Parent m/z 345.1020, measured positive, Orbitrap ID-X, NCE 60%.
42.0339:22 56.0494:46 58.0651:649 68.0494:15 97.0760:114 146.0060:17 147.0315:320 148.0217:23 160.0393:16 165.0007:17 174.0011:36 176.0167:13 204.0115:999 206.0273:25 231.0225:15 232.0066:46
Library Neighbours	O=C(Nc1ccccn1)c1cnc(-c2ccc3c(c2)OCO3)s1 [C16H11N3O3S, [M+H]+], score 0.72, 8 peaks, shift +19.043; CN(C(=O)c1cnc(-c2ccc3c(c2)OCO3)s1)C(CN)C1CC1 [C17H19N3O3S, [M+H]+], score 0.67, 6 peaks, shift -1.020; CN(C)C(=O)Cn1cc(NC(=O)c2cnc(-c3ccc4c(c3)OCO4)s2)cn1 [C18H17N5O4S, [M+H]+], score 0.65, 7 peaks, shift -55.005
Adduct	[M+H]+
Formula	C16H16N4O3S
Fragments	204.0115 C10H6NO2S+; 174.0011 C9H4NOS+; 58.0651 C3H8N+; 56.0494 C3H6N+
Smiles	CNC(C)Cc1noc(-c2cnc(-c3ccc4c(c3)OCO4)s2)n1
